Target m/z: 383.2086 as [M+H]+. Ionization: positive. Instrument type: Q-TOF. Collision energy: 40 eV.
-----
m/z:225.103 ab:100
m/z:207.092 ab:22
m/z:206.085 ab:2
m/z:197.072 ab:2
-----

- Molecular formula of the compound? C21H26N4O3
- Which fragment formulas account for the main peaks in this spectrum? 225.103 C14H13N2O+; 207.092 C14H11N2+
- Anyone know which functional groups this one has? amide; methoxy; carbamate; benzene ring; pyridine; piperidine; pyrrolidine
- Deduced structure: c1ccc2nc(N3CCCC3)c(C(=O)NC3CCCN(C(=O)OC)C3)cc2c1
